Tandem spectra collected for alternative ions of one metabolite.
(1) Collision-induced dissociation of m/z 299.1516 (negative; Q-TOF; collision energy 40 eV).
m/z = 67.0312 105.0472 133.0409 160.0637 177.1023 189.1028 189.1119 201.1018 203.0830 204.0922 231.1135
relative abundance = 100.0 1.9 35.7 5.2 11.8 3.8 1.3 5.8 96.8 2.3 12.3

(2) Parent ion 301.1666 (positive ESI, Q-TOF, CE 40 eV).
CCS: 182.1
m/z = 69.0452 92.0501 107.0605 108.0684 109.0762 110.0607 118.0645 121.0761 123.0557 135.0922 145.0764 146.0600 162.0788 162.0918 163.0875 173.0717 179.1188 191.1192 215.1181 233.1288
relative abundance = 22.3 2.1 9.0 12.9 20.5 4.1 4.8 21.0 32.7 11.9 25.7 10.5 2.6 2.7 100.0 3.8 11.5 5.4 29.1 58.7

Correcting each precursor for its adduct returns 300.1589 from 299.1516 as [M-H]-; 300.1593 from 301.1666 as [M+H]+.
Q: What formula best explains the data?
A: C16H20N4O2
Q: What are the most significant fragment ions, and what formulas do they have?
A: from the [M-H]- precursor, 231.1135 C13H15N2O2-, 203.0830 C11H11N2O2-, 177.1023 C10H13N2O-, 133.0409 C7H5N2O-, 67.0312 C3H3N2-
Q: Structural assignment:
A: CC(C)C(=O)Nc1ccc(NC(=O)CCn2cccn2)cc1
